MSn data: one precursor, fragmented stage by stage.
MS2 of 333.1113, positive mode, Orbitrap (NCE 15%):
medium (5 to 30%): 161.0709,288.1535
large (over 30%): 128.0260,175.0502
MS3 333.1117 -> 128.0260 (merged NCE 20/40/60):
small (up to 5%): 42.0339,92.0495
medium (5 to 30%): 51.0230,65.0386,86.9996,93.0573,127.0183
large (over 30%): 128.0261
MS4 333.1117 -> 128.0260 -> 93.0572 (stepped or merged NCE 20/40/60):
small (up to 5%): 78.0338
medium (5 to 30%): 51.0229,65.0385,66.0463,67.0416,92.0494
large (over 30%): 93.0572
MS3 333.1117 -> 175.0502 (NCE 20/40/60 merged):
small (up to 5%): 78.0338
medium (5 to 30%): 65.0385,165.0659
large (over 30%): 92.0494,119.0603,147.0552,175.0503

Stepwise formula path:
C16H18ClN4O2+ -(C10H11N3O2)-> C6H7ClN+ -(Cl)-> C6H7N+
C16H18ClN4O2+ -(C7H11ClN2)-> C9H7N2O2+
Q: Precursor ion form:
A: [M+H]+
Q: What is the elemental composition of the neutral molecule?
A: C16H17ClN4O2
Q: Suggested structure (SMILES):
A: CN(Cc1cc(Cl)cn1C)C(=O)c1ccc2[nH]c(=O)n(C)c2c1
Q: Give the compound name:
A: N-[(4-chloro-1-methyl-1H-pyrrol-2-yl)methyl]-N,3-dimethyl-2-oxo-2,3-dihydro-1H-1,3-benzodiazole-5-carboxamide
